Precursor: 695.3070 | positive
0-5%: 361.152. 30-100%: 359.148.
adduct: [2M+Na]+
formula: C19H20N4O2
instrument: Bruker timsTOF Pro 2
collision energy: 20 eV
ccs: 244.7
